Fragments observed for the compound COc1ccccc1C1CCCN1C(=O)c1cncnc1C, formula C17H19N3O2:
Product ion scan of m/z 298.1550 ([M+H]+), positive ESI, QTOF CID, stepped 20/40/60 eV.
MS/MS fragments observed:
| Product m/z | Height | annotation |
| :--- | :--- | :--- |
| 176.108 | 100 | C11H14NO+ |
| 298.155 | 98 | C17H20N3O2+ |
| 161.093 | 59 |  |
| 229.098 | 39 |  |
| 160.077 | 25 | C10H10NO+ |
| 190.098 | 19 | C10H12N3O+ |
| 91.055 | 16 | C7H7+ |
| 93.046 | 14 | C5H5N2+ |
| 178.123 | 12 | C11H16NO+ |
| 146.073 | 12 | C8H8N3+ |
| 123.056 | 9 | C6H7N2O+ |
| 131.050 | 8 | C9H7O+ |
| 94.030 | 6 | C5H4NO+ |
| 144.057 | 6 | C8H6N3+ |
| 105.071 | 5 | C8H9+ |
Ion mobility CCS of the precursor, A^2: 165.5
